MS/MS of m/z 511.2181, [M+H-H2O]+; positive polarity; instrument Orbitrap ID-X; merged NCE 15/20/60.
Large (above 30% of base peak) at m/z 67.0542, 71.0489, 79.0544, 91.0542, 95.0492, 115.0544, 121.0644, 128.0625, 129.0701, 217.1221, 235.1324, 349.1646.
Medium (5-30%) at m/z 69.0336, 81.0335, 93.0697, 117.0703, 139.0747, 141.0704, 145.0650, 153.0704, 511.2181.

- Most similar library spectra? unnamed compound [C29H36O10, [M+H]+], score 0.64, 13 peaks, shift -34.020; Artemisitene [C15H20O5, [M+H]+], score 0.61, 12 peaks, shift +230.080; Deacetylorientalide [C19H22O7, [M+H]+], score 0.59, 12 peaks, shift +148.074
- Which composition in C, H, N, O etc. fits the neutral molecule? C25H36O12
- Formula, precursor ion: C25H35O11+
- What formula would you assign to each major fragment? 349.1646 C19H25O6+, 235.1324 C14H19O3+, 217.1221 C14H17O2+, 129.0701 C10H9+, 128.0625 C10H8+, 91.0542 C7H7+, 79.0544 C6H7+, 71.0489 C4H7O+
- What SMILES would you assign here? OCC=CC#CC#CC=CCCC(CCO)OC1OC(CO)C(O)C(O)C1OC1OCC(O)C(O)C1O
- Give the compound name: Coreoside b
